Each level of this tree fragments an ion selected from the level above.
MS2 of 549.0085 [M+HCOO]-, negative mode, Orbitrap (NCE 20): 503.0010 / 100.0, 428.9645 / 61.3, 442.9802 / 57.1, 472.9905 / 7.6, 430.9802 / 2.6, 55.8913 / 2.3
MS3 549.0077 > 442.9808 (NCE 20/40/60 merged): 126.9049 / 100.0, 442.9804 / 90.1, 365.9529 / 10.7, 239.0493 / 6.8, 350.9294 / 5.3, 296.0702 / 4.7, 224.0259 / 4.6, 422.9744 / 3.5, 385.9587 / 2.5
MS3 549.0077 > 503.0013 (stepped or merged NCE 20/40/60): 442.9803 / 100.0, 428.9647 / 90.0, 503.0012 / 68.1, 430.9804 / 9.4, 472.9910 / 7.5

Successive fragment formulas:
C18H16F2IN4O6- -(CH2O2)-> C17H14F2IN4O4-
{"formula": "C17H15F2IN4O4", "smiles": "Cn1c(=O)c(F)c(Nc2ccc(I)cc2F)c2c(=O)n(CC(O)CO)cnc21"}
